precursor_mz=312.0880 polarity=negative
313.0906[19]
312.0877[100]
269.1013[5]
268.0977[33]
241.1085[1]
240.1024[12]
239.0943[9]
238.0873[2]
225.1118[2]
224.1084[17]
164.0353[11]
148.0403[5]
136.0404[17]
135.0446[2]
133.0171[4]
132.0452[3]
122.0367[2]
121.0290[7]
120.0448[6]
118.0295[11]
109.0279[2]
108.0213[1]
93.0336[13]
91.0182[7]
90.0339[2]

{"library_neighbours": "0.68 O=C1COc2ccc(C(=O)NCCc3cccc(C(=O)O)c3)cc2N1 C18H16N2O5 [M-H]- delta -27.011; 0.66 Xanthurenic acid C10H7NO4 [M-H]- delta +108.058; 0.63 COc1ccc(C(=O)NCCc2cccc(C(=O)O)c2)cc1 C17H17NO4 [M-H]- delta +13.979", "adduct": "[M-H]-", "neutral_mass": "313.0950", "candidate_formulas": "C8H17FN5O5P (+0.5 ppm), C17H15NO5 (+0.8 ppm), C10H21ClN3O4P (-1.7 ppm), C7H14ClF2N9O (-8.0 ppm), C13H16F5NS (+9.3 ppm); 51 CHNOPSFCl formulas within 10 ppm", "formula": "C17H15NO5", "fragments": "268.0977 C16H14NO3-; 224.1084 C15H14NO-; 136.0404 C7H6NO2-", "neutral_losses": "CO2 (carbon dioxide) to 268.0977", "smiles": "O=C(O)c1ccc(CCNC(=O)c2cccc3c2OCO3)cc1", "instrument": "Bruker timsTOF Pro 2", "collision_energy": "stepped 20/40/60 eV", "ccs": "184.3"}
